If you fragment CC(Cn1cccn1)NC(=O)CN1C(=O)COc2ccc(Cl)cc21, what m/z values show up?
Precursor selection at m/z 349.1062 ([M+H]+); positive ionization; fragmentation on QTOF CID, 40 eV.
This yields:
141.011 | 11; 168.022 | 100; 196.016 | 54; 223.028 | 4; 281.069 | 4
